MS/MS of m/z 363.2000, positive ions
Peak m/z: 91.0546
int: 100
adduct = [M+H]+
formula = C19H24F2N4O
rdbe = 9
smiles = O=C(NCC1CCN(Cc2ccccc2)CC1)c1ccnn1CC(F)F
name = N-[(1-benzylpiperidin-4-yl)methyl]-1-(2,2-difluoroethyl)-1H-pyrazole-5-carboxamide
instrument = Bruker timsTOF Pro 2
collision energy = 60 eV
ccs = 179.4
